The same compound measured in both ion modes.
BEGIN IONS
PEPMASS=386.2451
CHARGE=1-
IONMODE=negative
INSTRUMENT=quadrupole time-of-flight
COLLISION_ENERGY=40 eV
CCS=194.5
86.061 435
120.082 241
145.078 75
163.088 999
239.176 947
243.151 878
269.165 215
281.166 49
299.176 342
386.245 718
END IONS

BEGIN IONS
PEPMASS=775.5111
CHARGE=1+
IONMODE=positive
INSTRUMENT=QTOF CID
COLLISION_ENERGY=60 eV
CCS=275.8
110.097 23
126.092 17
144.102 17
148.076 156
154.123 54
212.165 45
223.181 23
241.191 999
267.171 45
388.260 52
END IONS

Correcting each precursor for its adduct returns 387.2524 from 386.2451 as [M-H]-; 387.2519 from 775.5111 as [2M+H]+.
What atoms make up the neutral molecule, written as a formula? C22H33N3O3
Which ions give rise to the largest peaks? from the [2M+H]+ precursor, 388.260 C22H34N3O3+, 267.171 C14H23N2O3+, 241.191 C13H25N2O2+, 154.123 C9H16NO+, 148.076 C9H10NO+
Canonical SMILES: CC(C)C(=O)NC1CCOC2(CCN(C(=O)c3cc4c([nH]3)CCCC4)CC2)C1
